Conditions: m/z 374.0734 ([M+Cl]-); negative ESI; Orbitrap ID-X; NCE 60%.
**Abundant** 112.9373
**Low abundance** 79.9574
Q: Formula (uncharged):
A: C18H17N3O2S
